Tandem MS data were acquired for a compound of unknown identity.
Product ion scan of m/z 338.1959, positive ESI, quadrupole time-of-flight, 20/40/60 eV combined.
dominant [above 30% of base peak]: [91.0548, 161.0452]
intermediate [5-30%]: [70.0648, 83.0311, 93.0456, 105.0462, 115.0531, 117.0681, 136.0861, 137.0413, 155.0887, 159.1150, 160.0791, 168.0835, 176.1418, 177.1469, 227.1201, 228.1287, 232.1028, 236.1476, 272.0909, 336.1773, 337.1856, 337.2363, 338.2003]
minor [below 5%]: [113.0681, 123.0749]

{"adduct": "[M+H]+", "fragments": "337.1856 C19H23N5O+, 176.1418 C12H18N+, 136.0861 C7H10N3+, 105.0462 C6H5N2+, 93.0456 C5H5N2+, 91.0548 C7H7+, 70.0648 C4H8N+", "formula": "C19H23N5O", "rdbe": "11", "groups": "tertiary amine, nitrile, benzene ring, piperidine", "smiles": "c1c(C#N)cccc1OCCN1CCC(c2nnc3n2CCC3)CC1"}
